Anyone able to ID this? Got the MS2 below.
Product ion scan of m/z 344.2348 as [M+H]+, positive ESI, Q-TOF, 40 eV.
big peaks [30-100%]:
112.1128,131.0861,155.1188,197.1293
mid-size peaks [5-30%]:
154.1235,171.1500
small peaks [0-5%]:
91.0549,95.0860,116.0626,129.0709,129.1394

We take [M+H]+, so the intact neutral weighs 344.2348 - 1.0073 = 343.2275 Da.
We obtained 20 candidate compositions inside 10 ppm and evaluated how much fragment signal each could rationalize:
C17H30FN3O3 +1.2 ppm, 87%
C20H29N3O2 +4.5 ppm, 100%
C17H33N3O2S -5.3 ppm, 87%
C13H26FN9O +9.0 ppm, 83%
C20H29N3O2 explains the most fragment signal, so it is taken as the formula (+4.5 ppm, 8 rings plus double bonds).
Can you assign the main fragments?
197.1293 C10H17N2O2+, loss of C10H13N
171.1500 C9H19N2O+, loss of C11H11NO
155.1188 C8H15N2O+, loss of C12H15NO
154.1235 C9H16NO+, loss of C11H14N2O
131.0861 C10H11+, loss of C10H19N3O2
112.1128 C7H14N+, loss of C13H16N2O2
91.0549 C7H7+, loss of C13H23N3O2; benzyl/tropylium
Product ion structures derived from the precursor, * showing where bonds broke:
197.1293 *C(=O)NCCC1CCN(C(C)=O)CC1
171.1500 *NCCC1CCN(C(C)=O)CC1
154.1235 *CCC1CCN(C(C)=O)CC1
131.0861 *C1(C)Cc2ccccc2C1
The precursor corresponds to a C20H29N3O2 species with structure CC(=O)N1CCC(CCNC(=O)NC2(C)Cc3ccccc3C2)CC1.
